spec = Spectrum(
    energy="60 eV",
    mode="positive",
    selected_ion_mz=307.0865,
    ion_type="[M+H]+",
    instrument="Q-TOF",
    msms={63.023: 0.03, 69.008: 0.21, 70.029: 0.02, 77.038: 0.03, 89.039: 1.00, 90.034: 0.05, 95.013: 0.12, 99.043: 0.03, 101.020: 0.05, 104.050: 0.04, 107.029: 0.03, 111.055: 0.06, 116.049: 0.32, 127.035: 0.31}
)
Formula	C13H14N4O3S
Groups	aniline nitrogen, nitrile, sulfonamide, benzene ring
Smiles	S(=O)(=O)(Nc1nnc(CCC)o1)c1cccc(C)c1C#N
Name	2-cyano-3-methyl-N-(5-propyl-1,3,4-oxadiazol-2-yl)benzene-1-sulfonamide
